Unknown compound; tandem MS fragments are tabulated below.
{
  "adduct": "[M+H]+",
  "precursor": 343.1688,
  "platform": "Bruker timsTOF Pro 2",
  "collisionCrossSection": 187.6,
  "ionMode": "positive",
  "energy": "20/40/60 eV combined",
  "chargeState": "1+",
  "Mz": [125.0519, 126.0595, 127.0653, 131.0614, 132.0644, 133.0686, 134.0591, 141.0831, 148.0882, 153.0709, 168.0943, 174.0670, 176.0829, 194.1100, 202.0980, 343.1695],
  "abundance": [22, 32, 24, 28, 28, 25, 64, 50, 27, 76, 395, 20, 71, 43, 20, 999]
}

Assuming [M+H]+, what neutral mass results? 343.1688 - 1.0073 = 342.1615 Da.
We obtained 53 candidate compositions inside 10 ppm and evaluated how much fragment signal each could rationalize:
C14H20F2N6O2 -0.2 ppm, 83%
C15H24FN4O2P -1.7 ppm, 83%
C17H19FN6O +3.2 ppm, 92%
C14H23FN6OS -6.7 ppm, 89%
Going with C17H19FN6O here - most fragments fit it, +3.2 ppm off, RDBE 11.
Sub-formulas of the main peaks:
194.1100 C10H13FN3+, loss of C7H7N3O
176.0829 C9H10N3O+, loss of C8H10FN3
168.0943 C8H11FN3+, loss of C9H9N3O
126.0595 C6H7FN2+, loss of C11H13N4O
Annotation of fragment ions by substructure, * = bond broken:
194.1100 *CCN(CC*)c1ncnc(CC)c1F
126.0595 *c1ncnc(CC)c1F
In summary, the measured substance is CCc1ncnc(N2CCN(c3cccc4[nH]c(=O)[nH]c34)CC2)c1F, of composition C17H19FN6O.
